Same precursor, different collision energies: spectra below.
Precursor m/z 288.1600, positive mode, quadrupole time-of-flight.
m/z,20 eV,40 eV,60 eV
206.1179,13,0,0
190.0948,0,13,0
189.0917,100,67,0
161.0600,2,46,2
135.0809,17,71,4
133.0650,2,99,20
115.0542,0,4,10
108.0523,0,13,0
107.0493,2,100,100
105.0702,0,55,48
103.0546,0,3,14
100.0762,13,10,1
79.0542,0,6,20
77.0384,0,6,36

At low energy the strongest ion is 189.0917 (C12H13O2+), but at high energy 107.0493 (C7H7O+) outgrows it.
Which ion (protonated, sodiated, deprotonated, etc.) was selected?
[M+H-NH3]+
MolecularFormula:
C17H24N2O3
Molecular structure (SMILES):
CCOc1ccc(CC(CNC(=O)C2CCC2)C(N)=O)cc1
